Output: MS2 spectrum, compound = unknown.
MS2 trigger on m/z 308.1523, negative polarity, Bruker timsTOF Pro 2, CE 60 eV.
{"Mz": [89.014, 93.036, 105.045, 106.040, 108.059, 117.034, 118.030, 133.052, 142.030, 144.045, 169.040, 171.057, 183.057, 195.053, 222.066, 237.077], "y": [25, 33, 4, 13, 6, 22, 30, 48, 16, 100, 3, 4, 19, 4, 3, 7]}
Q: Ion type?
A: [M-H]-
Q: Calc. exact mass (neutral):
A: 309.1590
Q: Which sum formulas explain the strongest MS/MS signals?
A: 144.045 C9H6NO-; 133.052 C6H5N4-; 117.034 C8H5O-; 93.036 C6H5O-
Q: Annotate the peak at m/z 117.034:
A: C8H5O-
Q: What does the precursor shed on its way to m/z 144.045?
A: C8H12N4
Q: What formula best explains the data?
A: C17H19N5O
Q: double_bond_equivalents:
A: 11
Q: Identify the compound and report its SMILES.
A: CCOc1ccc(C2CC2Nc2ccc3nnc(C)n3n2)cc1
